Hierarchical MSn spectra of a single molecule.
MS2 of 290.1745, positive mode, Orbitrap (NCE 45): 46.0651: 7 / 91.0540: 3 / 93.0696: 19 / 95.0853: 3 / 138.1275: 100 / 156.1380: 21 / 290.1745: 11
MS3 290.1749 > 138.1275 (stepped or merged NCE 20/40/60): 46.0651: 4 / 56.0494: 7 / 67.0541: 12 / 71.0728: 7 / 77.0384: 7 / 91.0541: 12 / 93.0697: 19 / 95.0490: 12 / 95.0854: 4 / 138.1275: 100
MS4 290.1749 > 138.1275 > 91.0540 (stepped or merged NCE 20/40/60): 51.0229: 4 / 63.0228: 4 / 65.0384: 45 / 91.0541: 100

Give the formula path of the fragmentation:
C17H24NO3+ -(C8H8O3)-> C9H16N+ -(C2H9N)-> C7H7+
Adduct: [M]+
Formula: C17H24NO3+
Class: Alkaloids and derivatives > Tropane alkaloids
Name: Methylhomatropine
Smiles: C[N+]1(C)C2CCC1CC(OC(=O)C(O)c1ccccc1)C2
